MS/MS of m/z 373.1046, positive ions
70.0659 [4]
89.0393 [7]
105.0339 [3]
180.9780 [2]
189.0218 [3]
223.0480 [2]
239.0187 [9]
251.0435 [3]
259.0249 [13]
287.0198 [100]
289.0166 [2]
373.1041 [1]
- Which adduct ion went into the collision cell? [M+H]+
- Formulas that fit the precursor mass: C16H16ClF3N4O (+2.3 ppm), C13H20ClF3N4OS (-6.8 ppm), C11H19ClF2N6O2S (+7.1 ppm); 149 CHNOPSFCl formulas within 10 ppm
- Which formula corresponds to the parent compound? C16H16ClF3N4O
- Parent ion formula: C16H17ClF3N4O+
- Which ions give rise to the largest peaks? 287.0198 C12H7ClF3N2O+, 259.0249 C11H7ClF3N2+, 239.0187 C11H6ClF2N2+, 105.0339 C7H5O+, 70.0659 C4H8N+
- Any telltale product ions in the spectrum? 105.0339 = benzoyl; 70.0659 = pyrrolinium (proline/pyrrolidine immonium)
- Library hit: 4-{[4-chloro-3-(trifluoromethyl)-1H-pyrazol-1-yl]methyl}-N-(pyrrolidin-3-yl)benzamide
- Candidate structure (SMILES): O=C(NC1CCNC1)c1ccc(Cn2cc(Cl)c(C(F)(F)F)n2)cc1
- Instrument: Bruker timsTOF Pro 2
- Which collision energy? 40 eV
- Collision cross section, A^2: 197.2
